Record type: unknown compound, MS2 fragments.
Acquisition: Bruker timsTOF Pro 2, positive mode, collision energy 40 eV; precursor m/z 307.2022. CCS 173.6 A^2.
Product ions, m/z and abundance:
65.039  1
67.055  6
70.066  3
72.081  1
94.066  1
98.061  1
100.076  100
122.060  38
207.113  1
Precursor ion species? [M+H]+. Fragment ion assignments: 122.060 C7H8NO+, 100.076 C5H10NO+, 70.066 C4H8N+, 67.055 C5H7+. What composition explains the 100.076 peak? C5H10NO+. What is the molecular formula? C17H26N2O3. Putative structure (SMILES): COC1CCCC1C1COCCN1Cc1ncc(C2CC2)o1. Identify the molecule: 4-[(5-cyclopropyl-1,3-oxazol-2-yl)methyl]-3-(2-methoxycyclopentyl)morpholine.
